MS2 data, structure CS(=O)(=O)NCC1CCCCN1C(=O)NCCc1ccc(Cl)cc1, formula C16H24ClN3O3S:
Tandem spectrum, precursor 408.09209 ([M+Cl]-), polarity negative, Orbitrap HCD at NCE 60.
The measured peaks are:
mz,intensity
63.96207,2
64.96986,4
78.98553,14
91.98088,10
93.99654,4
124.05635,2
191.08604,100
